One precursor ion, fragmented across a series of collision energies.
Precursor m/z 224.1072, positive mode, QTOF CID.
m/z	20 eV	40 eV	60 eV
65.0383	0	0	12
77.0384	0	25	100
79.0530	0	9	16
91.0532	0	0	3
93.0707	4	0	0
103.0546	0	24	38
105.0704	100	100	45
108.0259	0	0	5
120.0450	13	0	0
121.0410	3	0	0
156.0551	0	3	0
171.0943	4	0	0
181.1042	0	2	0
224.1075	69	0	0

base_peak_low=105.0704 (C8H9+); base_peak_high=77.0384 (C6H5+)
Question: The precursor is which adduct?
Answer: [M+H-NH3]+
Question: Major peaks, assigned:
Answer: 120.0450 C7H6NO+; 105.0704 C8H9+; 103.0546 C8H7+; 79.0530 C6H7+; 77.0384 C6H5+
Question: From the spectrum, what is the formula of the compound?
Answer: C15H16N2O
Question: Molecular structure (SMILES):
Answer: Cc1ccccc1CNc1ccc(C(N)=O)cc1
